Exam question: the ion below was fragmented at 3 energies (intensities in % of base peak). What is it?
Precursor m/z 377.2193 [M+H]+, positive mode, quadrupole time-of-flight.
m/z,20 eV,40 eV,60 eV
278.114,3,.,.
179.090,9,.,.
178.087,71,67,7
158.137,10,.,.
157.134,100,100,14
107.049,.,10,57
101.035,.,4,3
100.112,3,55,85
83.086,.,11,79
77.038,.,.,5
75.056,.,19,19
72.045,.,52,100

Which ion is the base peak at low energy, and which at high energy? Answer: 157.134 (C8H17N2O+) and 72.045 (C3H6NO+), respectively.
- Main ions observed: 178.087 C10H12NO2+, 157.134 C8H17N2O+, 107.049 C7H7O+, 100.112 C6H14N+, 83.086 C6H11+, 75.056 C2H7N2O+, 72.045 C3H6NO+
- From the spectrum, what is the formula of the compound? C19H28N4O4
- Give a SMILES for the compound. CNC(=O)COc1ccc(CNC(=O)NCC(=O)NC2CCCCC2)cc1
